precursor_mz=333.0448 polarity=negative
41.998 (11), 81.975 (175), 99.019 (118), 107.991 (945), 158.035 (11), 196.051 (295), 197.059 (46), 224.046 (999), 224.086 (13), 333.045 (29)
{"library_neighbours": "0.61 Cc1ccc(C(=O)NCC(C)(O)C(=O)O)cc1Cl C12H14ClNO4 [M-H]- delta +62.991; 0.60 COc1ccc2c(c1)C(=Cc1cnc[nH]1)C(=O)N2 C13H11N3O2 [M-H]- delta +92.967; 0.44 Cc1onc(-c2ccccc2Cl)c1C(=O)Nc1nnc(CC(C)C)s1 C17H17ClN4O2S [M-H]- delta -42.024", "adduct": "[M-H]-", "neutral_mass": "334.0524", "formula": "C17H10N4O2S", "fragments": "224.046 C12H6N3O2-; 197.059 C11H7N3O-; 196.051 C11H6N3O-; 107.991 C5H2NS-", "groups": "amide, nitrile, benzene ring, furan, thiophene, imidazole", "smiles": "N#Cc1ccsc1C(=O)Nc1ccc2nc(-c3ccco3)[nH]c2c1", "instrument": "Orbitrap ID-X", "collision_energy": "45% (normalized)"}
